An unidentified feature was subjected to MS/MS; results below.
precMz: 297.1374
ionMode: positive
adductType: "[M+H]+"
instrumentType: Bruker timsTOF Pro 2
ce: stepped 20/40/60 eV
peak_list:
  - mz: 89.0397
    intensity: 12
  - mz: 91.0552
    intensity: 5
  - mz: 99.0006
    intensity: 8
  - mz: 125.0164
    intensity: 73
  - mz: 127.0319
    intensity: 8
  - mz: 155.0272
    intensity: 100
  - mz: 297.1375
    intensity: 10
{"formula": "C15H21ClN2O2", "smiles": "COc1cccc(Cl)c1CNC1CCN(C(C)=O)CC1"}
